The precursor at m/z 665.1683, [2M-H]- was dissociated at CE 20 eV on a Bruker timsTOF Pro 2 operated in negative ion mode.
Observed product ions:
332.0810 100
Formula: C16H16ClN3O3
Fragments: 332.0810 C16H15ClN3O3-
